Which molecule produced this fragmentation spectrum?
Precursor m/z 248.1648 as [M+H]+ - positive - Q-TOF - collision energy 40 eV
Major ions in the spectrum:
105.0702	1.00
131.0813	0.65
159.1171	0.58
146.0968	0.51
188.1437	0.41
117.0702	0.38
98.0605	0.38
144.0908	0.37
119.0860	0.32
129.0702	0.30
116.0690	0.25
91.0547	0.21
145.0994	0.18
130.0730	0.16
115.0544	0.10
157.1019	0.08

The [M+H]+ assignment implies a neutral mass of 248.1648 - 1.0073 = 247.1575 Da.
Entry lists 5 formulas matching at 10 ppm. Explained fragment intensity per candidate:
C15H21NO2 +1.2 ppm, 73%
C8H21N7S -1.6 ppm, 0%
C12H22FNO3 -3.4 ppm, 6%
C8H18FN7O +7.4 ppm, 59%
Fragment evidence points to C15H21NO2; deviation +1.2 ppm, 6 rings plus double bonds.
Peak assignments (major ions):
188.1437 C13H18N+, loss of acetic acid (C2H4O2)
159.1171 C12H15+, loss of C3H7NO2
146.0968 C10H12N+, loss of C5H10O2
119.0860 C9H11+, loss of C6H11NO2
117.0702 C9H9+, loss of C6H13NO2
105.0702 C8H9+, loss of C7H13NO2
98.0605 C5H8NO+, loss of C10H14O
Structural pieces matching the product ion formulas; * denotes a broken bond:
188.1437 *CN1CC(c2ccccc2C)CC1C
159.1171 *CC(CC(*)C)c1ccccc1C
105.0702 *C(*)c1ccccc1C
Pretty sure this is Cc1ccccc1C1CC(C)N(CCC(=O)O)C1 - formula checks out as C15H21NO2.
